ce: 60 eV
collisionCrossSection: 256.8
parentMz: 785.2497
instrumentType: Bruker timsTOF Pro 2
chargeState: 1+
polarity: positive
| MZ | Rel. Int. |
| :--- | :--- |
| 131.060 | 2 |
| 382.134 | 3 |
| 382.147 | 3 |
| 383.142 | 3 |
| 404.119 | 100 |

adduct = [2M+Na]+
formula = C18H18F3N3O3
precursor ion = C36H36F6N6NaO6+
smiles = C=CCOCC(=O)N1CCC(c2nc(-c3ccccc3)no2)(C(F)(F)F)C1
